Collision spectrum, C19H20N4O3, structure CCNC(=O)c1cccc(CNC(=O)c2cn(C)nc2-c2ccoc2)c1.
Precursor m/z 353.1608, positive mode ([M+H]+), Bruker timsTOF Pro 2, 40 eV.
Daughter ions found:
m/z,RelativeIntensity,Annotation
91.0551,0.06,C7H7+
119.0506,0.23,C8H7O+
147.0560,0.21,C8H7N2O+
175.0507,1.00,C9H7N2O2+
223.0868,0.03,
235.0869,0.03,
262.0982,0.03,C16H12N3O+
308.1033,0.07,C17H14N3O3+
Ion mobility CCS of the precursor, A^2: 176.9
